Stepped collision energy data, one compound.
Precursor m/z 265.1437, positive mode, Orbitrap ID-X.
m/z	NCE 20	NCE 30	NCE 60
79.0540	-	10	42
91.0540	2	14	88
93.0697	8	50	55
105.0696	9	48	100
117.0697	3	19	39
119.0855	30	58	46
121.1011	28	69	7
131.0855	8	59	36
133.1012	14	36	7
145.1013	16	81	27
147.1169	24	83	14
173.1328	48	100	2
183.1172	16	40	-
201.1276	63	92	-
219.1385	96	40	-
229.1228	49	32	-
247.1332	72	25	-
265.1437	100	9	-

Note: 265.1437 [C15H21O4+] is the top peak at low CE, replaced by 105.0696 [C8H9+] once the energy is high.
Which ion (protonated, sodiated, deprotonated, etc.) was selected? [M+H]+
Molecular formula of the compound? C15H20O4
Biosynthesis-based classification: Terpenoids > Sesquiterpenoids > Secogermacrane sesquiterpenoids
Can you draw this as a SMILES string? C=C1C(=O)OCC1CC=C(C)CC1CC(C)C(=O)O1
Which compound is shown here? (4R)-3-methylidene-4-[(E)-3-methyl-4-(4-methyl-5-oxooxolan-2-yl)but-2-enyl]oxolan-2-one
